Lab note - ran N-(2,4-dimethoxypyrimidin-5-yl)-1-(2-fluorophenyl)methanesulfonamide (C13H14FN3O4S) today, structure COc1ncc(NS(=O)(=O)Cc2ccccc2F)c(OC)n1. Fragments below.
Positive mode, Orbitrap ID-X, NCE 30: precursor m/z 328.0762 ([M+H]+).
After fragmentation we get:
109.045|6(C7H6F+) 126.066|47(C5H8N3O+) 127.074|2(C5H9N3O+) 130.972|3 140.045|12(C5H6N3O2+) 155.069|100(C6H9N3O2+) 202.028|12(C6H8N3O3S+) 249.091|3 264.114|18 328.076|25(C13H15FN3O4S+)
